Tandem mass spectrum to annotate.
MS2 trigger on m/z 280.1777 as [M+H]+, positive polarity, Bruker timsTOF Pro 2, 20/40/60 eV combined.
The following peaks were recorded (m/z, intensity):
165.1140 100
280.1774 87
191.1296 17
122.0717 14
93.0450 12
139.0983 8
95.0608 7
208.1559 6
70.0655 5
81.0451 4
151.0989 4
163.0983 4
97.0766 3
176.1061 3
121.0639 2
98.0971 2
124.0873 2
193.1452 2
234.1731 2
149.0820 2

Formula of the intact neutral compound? C13H21N5O2
What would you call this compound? 2-{4-[2-(dimethylamino)pyrimidin-4-yl]piperazin-1-yl}propanoic acid
Please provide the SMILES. CC(C(=O)O)N1CCN(c2ccnc(N(C)C)n2)CC1
